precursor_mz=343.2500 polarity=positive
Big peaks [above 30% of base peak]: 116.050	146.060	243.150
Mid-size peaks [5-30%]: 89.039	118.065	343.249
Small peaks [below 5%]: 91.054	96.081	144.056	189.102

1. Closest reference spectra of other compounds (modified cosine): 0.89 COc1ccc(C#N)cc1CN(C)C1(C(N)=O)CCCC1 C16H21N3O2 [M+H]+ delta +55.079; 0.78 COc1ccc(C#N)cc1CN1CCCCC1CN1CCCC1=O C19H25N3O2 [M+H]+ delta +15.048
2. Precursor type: [M+H]+
3. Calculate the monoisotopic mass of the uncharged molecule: 342.2420
4. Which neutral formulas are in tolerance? C20H30N4O (+2.2 ppm), C18H35N2O2P (-2.6 ppm), C10H31FN10S (-3.1 ppm), C19H35ClN2O (-3.1 ppm), C10H28F2N10O (+3.4 ppm); 13 CHNOPSFCl formulas within 10 ppm
5. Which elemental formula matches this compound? C20H30N4O
6. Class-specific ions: 91.054 = benzyl/tropylium
7. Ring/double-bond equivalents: 8
8. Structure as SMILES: C1CCCN(Cc2cc(C#N)ccc2OC)CC1N1CCN(C)CC1
9. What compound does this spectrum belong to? 4-methoxy-3-{[3-(4-methylpiperazin-1-yl)azepan-1-yl]methyl}benzonitrile
10. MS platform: Bruker timsTOF Pro 2
11. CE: 20/40/60 eV combined
12. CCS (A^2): 180.7
